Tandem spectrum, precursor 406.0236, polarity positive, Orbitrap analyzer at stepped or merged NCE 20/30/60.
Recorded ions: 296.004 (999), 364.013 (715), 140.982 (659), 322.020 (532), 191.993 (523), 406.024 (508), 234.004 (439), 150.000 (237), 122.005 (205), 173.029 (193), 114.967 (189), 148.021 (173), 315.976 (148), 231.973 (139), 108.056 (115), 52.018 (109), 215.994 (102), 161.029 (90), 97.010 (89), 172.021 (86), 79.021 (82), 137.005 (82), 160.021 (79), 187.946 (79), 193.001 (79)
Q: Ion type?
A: [M+H]+
Q: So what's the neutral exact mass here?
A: 405.0163
Q: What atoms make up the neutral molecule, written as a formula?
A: C18H15NO4S3
Q: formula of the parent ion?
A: C18H16NO4S3+
Q: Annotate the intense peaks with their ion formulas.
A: 364.013 C16H14NO3S3+; 322.020 C14H12NO4S2+; 296.004 C12H10NO4S2+; 234.004 C11H8NOS2+; 191.993 C9H6NS2+; 150.000 C7H4NOS+; 122.005 C6H4NS+; 108.056 C7H8O+
Q: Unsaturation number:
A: 12
Q: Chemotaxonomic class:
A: Thienopyridines
Q: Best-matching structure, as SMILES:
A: c1sccc1C1CC(=O)Nc2c(S(=O)(=O)c3ccc(OC)cc3)csc21
